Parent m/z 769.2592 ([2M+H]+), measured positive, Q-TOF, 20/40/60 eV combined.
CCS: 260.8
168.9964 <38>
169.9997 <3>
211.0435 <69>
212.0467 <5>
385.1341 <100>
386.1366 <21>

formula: C19H20N4O3S
precursor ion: C38H41N8O6S2+
